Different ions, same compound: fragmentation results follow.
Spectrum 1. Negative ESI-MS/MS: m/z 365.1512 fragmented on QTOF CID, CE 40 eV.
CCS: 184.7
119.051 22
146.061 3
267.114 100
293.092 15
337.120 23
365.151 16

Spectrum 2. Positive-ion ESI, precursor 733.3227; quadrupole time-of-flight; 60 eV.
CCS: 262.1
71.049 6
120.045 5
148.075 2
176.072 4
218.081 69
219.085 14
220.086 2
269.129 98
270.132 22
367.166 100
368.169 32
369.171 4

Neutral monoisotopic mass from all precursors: 366.1585 from 365.1512 as [M-H]-; 366.1577 from 733.3227 as [2M+H]+.
{"formula": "C21H22N2O4", "fragments": "from the [2M+H]+ precursor, 367.166 C21H23N2O4+; 269.129 C16H17N2O2+; 218.081 C12H12NO3+; 120.045 C7H6NO+; 71.049 C4H7O+", "name": "N-[3-(7-hydroxy-1,2,3,4-tetrahydroisoquinoline-2-carbonyl)phenyl]oxolane-2-carboxamide", "smiles": "O=C(Nc1cccc(C(=O)N2CCc3ccc(O)cc3C2)c1)C1CCCO1"}
